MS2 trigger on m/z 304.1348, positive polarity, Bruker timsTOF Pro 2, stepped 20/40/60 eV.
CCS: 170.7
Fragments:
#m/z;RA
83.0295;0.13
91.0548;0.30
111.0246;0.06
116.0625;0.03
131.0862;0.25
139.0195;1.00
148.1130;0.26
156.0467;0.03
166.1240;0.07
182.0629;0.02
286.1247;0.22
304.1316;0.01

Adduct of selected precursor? [M+H]+
Deduce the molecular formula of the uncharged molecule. C17H18FNO3
Putative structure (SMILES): CC(NC(=O)c1ccc(O)cc1F)C(O)Cc1ccccc1
